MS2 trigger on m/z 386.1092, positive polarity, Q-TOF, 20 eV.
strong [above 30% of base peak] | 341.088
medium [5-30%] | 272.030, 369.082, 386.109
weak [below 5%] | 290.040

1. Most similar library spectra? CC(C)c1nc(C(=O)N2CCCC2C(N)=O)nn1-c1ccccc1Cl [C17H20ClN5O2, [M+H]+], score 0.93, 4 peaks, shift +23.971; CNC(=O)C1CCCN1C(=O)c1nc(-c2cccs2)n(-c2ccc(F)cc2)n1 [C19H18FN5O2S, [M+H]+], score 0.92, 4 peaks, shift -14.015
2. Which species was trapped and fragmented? [M+H]+
3. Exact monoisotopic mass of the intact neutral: 385.1009
4. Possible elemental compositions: C12H16ClN9O4 (+1.4 ppm), C10H20F4N3O6P (-1.7 ppm), C18H16FN5O2S (+2.7 ppm); 144 CHNOPSFCl formulas within 10 ppm
5. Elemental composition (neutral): C18H16FN5O2S
6. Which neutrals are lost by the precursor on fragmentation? H3N (ammonia) to 369.082; CH3NO (formamide (or NH3 + CO)) to 341.088
7. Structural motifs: amide; benzene ring; pyrrolidine; thiophene; aryl fluoride
8. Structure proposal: NC(=O)C1CCCN1C(=O)c1nc(-c2cccs2)n(-c2ccc(F)cc2)n1
